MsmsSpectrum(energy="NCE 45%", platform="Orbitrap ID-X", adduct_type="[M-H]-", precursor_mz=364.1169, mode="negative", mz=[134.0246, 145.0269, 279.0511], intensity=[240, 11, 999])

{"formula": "C19H18F3NO3", "smiles": "O=C(Nc1ccc(OCC2CCCO2)cc1)c1cccc(C(F)(F)F)c1", "name": "N-[4-(tetrahydro-2-furanylmethoxy)phenyl]-3-(trifluoromethyl)benzamide"}
